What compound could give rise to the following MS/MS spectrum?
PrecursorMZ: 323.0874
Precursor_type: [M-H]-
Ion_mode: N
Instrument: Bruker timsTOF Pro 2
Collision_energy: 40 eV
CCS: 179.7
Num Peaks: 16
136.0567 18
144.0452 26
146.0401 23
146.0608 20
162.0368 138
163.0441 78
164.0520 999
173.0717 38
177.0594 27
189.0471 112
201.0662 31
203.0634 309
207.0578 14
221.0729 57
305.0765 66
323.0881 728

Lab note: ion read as [M-H]-, so M = 323.0874 + 1.0073 = 324.0947 Da.
formula_candidates=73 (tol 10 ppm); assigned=C15H17FN2O3S; error=+0.9 ppm; rdbe=8
Subformula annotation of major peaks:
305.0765 C15H14FN2O2S-, loss of water (H2O)
203.0634 C11H8FN2O-, loss of C4H8O2S
189.0471 C10H6FN2O-, loss of C5H10O2S
164.0520 C9H7FNO-, loss of C6H9NO2S
162.0368 C9H5FNO-, loss of C6H11NO2S
Structural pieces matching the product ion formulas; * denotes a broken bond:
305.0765 *C1(CNC(=O)c2cc3c(cc2F)NC(=O)CC3)CCSC1
164.0520 *c1cc2c(cc1F)NC(=O)CC2
162.0368 *c1cc2c(cc1F)NC(=O)CC2
On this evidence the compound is 7-fluoro-N-[(3-hydroxythiolan-3-yl)methyl]-2-oxo-1,2,3,4-tetrahydroquinoline-6-carboxamide (C15H17FN2O3S), SMILES O=C1CCc2cc(C(=O)NCC3(O)CCSC3)c(F)cc2N1.
